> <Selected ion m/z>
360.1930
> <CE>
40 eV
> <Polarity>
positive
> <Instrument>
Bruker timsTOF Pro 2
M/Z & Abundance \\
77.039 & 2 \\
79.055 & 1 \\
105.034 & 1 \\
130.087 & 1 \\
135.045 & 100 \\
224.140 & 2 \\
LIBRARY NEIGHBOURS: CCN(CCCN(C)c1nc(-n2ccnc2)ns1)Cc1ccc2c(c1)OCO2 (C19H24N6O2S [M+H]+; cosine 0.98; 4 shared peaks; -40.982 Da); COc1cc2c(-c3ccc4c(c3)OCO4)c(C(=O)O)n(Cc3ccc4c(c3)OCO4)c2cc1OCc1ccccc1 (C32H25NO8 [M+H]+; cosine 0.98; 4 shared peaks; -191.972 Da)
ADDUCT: [M+H]+
FORMULA: C19H25N3O4
FRAGMENTS: 135.045 C8H7O2+
DIAGNOSTIC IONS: 135.045 = methylenedioxybenzyl or methoxybenzoyl, 77.039 = phenyl
SMILES: OC(COCc1ccc2c(c1)OCO2)CN1CCC(c2c[nH]cn2)CC1
